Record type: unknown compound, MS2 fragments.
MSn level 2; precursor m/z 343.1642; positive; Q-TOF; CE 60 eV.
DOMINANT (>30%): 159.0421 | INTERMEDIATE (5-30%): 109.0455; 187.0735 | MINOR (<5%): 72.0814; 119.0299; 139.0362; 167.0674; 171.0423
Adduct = [M+H]+
Formula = C17H21F3N2O2
Smiles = CC(C)(C(=O)NCC(=O)N1CCCC1)c1cccc(C(F)(F)F)c1
